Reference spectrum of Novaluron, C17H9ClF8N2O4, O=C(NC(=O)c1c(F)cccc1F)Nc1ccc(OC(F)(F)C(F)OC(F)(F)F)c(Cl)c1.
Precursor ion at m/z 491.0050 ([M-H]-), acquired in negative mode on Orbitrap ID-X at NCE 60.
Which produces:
    84.990 / 100 "CF3O-"
    41.998 / 37 "CNO-"
    113.020 / 21 "C6H3F2-"
    140.998 / 16
    165.993 / 10
    93.014 / 10 "C6H2F-"
